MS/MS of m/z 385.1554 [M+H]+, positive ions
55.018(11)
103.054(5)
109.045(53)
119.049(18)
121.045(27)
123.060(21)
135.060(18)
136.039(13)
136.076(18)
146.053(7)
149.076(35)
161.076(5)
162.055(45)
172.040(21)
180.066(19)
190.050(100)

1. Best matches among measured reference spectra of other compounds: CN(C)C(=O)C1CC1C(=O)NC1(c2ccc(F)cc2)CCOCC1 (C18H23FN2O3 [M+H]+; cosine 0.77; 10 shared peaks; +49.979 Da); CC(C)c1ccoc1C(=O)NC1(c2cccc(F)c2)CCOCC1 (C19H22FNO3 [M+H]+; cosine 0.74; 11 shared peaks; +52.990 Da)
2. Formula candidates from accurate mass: C17H20N8OS (+0.1 ppm), C21H21FN2O4 (-1.1 ppm), C14H26F2N4O2S2 (+4.2 ppm); 59 CHNOPSFCl formulas within 5 ppm
3. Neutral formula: C21H21FN2O4
4. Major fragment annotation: 190.050 C10H8NO3+, 172.040 C10H6NO2+, 162.055 C9H8NO2+, 149.076 C10H10F+, 135.060 C9H8F+, 123.060 C8H8F+, 121.045 C8H6F+, 109.045 C7H6F+
5. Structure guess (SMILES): C1(=O)Nc2cccc(C(=O)NC3(c4ccc(F)cc4)CCOCC3)c2OC1C
6. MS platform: Orbitrap ID-X
7. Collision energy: NCE 60%
